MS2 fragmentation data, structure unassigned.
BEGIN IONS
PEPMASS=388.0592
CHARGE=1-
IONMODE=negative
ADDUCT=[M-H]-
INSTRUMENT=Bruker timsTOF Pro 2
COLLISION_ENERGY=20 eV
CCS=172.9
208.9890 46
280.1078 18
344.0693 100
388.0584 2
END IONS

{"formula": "C15H14F3N3O4S", "smiles": "O=C(O)c1ccc(S(=O)(=O)Nc2cc3n(n2)CCCC3)cc1C(F)(F)F"}
